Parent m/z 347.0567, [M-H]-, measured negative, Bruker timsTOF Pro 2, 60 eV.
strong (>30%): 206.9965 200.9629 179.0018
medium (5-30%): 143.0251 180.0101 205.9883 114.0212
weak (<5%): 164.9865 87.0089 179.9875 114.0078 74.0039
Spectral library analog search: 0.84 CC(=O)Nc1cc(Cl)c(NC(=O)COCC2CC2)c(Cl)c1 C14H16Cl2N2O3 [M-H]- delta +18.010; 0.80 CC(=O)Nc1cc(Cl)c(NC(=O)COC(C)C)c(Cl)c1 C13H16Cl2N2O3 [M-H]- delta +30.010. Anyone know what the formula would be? C14H18Cl2N2O4. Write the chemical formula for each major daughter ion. 206.9965 C9H4ClN2O2-, 205.9883 C9H3ClN2O2-, 200.9629 C7H3Cl2N2O-, 179.9875 C8H3ClNO2-, 179.0018 C8H4ClN2O-, 164.9865 C7H2ClN2O-. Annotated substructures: amide; benzene ring; aryl chloride. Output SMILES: CCOCC(=O)Nc1cc(Cl)c(NC(=O)COCC)c(Cl)c1.
